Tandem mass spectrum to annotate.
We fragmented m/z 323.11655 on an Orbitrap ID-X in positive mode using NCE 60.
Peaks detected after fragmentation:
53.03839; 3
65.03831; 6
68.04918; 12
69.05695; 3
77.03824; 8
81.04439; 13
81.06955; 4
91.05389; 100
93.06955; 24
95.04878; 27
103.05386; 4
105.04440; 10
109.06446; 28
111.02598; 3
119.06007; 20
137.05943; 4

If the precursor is [M+H]+, then M = 323.11655 - 1.0073 = 322.1093 Da.
Accurate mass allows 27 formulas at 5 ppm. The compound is C14H18N4O3S (-2.1 ppm, 8 rings plus double bonds).
Fragment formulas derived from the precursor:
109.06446 C7H9O+, loss of C7H10N4O2S
105.04440 C6H5N2+, loss of C8H14N2O3S
93.06955 C7H9+, loss of C7H10N4O3S
91.05389 C7H7+, loss of C7H12N4O3S
81.04439 C4H5N2+, loss of C10H14N2O3S
77.03824 C6H5+, loss of C8H14N4O3S; phenyl
68.04918 C4H6N+, loss of C10H13N3O3S
Cleaved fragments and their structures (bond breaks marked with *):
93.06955 *c1ccc(C)cc1*
91.05389 *c1ccc(C)cc1*
68.04918 *C1CCN(*)C1
Identified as N1(S(=O)(=O)c2cc(C)ccc2OC)CCC(n2ccnn2)C1 (molecular formula C14H18N4O3S).
